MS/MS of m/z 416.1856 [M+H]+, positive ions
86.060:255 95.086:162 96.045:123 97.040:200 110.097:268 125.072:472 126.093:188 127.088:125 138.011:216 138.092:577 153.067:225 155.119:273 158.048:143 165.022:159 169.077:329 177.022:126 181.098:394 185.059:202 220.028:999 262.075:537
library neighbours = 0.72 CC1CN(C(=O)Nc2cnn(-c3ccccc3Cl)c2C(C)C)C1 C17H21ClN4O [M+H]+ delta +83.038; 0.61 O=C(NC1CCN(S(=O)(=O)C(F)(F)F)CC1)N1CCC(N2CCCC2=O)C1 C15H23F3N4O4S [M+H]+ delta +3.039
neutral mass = 415.1775
formula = C21H26ClN5O2
name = N-[1-(2-chlorophenyl)-5-(propan-2-yl)-1H-pyrazol-4-yl]-2-oxo-[1,3'-bipyrrolidine]-1'-carboxamide
smiles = CC(C)c1c(NC(=O)N2CCC(N3CCCC3=O)C2)cnn1-c1ccccc1Cl
instrument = Bruker timsTOF Pro 2
collision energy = 60 eV
ccs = 199.8
